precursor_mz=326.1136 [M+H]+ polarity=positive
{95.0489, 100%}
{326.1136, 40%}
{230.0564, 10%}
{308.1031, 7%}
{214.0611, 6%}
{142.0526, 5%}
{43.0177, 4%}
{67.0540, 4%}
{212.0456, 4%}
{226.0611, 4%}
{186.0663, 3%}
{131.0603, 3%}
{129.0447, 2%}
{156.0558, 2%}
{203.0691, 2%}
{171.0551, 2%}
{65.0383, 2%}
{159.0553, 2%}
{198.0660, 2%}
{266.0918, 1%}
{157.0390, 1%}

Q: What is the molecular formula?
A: C17H15N3O4
Q: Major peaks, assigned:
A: 308.1031 C17H14N3O3+; 230.0564 C11H8N3O3+; 214.0611 C11H8N3O2+; 212.0456 C11H6N3O2+; 142.0526 C9H6N2+; 95.0489 C6H7O+; 67.0540 C5H7+; 43.0177 C2H3O+
Q: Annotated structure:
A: Cc1ccc(CC(=O)Nc2cccc(-n3ccc(C(=O)O)n3)c2)o1
Q: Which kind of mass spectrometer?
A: Orbitrap ID-X
Q: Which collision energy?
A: merged NCE 20/30/60
